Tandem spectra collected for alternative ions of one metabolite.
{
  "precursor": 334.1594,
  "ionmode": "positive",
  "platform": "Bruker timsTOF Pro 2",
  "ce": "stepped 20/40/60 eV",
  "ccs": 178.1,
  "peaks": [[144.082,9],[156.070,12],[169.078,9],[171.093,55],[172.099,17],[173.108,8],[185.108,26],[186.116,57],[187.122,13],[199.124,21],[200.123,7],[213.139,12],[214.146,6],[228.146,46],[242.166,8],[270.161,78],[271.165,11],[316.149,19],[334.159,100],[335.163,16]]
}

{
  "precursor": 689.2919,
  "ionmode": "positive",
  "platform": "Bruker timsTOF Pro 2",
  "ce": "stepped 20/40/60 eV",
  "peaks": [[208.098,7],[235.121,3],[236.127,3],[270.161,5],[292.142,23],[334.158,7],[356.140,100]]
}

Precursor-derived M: 333.1521 from 334.1594 as [M+H]+; 333.1513 from 689.2919 as [2M+Na]+.
- What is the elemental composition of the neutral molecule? C17H23N3O2S
- Fragment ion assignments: from the [M+H]+ precursor, 270.161 C16H20N3O+, 199.124 C13H15N2+, 186.116 C12H14N2+, 185.108 C12H13N2+, 171.093 C11H11N2+
- Identify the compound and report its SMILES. CC(CS(C)=O)N(C)C(=O)c1cc(N(C)C)c2ccccc2n1
